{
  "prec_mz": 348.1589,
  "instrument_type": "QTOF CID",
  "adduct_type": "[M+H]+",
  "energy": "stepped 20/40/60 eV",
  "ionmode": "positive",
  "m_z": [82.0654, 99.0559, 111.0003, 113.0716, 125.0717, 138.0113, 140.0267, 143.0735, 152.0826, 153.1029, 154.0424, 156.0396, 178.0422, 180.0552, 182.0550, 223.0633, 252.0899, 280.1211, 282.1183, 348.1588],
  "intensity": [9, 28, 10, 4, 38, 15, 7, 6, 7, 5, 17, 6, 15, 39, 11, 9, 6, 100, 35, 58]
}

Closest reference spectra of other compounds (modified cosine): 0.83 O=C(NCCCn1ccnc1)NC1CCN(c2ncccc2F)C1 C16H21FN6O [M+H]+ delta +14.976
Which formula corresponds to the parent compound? C17H22ClN5O
RDBE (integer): 9
Structure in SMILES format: O=C(NCCCn1ccnc1)NC1CCN(c2cccc(Cl)c2)C1
